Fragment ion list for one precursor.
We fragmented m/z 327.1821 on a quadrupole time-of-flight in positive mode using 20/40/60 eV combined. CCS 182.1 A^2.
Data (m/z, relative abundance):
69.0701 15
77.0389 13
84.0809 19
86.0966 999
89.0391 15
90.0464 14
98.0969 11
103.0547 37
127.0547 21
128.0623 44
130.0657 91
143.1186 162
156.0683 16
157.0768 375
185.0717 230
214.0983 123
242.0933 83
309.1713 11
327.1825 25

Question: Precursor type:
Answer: [M+H]+
Question: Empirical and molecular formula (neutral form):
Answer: C18H22N4O2
Question: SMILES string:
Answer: O=C(Cc1ccc(-n2cccn2)cc1)NCC(=O)N1CCCCC1
